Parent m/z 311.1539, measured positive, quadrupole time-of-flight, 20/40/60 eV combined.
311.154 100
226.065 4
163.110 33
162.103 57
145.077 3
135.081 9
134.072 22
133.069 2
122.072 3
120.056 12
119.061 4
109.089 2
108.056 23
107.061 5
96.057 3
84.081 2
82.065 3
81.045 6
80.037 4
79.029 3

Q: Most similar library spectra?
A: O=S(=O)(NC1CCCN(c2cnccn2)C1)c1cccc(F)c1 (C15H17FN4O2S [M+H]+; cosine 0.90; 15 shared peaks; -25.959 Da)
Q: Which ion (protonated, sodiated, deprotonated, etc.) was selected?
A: [M+H]+
Q: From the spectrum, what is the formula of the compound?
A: C14H22N4O2S
Q: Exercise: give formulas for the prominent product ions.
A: 162.103 C9H12N3+; 134.072 C7H8N3+; 108.056 C5H6N3+
Q: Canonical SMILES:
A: O=S(=O)(NC1CCCC1)C1CCCN(c2cnccn2)C1
Q: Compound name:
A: N-cyclopentyl-1-(pyrazin-2-yl)piperidine-3-sulfonamide
